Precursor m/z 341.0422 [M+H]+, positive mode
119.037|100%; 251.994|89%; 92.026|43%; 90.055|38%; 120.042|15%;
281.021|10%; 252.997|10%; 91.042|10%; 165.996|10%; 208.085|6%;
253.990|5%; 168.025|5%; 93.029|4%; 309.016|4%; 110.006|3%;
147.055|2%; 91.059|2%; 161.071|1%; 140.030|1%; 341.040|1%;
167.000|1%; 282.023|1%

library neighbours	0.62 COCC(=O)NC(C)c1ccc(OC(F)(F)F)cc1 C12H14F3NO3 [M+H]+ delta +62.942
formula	C11H11F3N2O5S
smiles	COC(=O)CNC(=O)c1ccccc1NS(=O)(=O)C(F)(F)F
name	methyl 2-{[2-(trifluoromethanesulfonamido)phenyl]formamido}acetate
instrument	Bruker timsTOF Pro 2
collision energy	20/40/60 eV combined
ccs	162.9
